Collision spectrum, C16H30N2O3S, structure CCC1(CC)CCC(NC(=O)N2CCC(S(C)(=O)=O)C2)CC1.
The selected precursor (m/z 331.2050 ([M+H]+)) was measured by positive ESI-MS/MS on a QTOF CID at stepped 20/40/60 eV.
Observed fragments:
strong (>30%): 150.0595 [C5H12NO2S+]
medium (5-30%): 176.0385 [C6H10NO3S+] 193.0652 331.2062 [C16H31N2O3S+]
weak (<5%): 70.0667 [C4H8N+] 121.0327 [C4H9O2S+]
Collision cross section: 183.6
